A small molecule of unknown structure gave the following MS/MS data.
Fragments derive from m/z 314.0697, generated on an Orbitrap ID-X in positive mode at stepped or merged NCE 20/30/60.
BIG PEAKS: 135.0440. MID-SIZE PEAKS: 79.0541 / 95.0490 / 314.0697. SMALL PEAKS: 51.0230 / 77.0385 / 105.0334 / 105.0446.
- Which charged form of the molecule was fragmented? [M+H]+
- Give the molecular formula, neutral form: C16H12ClN3O2
- Enter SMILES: Clc1ccc2ncnc(NCc3ccc4c(c3)OCO4)c2c1
- Proposed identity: MBCQ
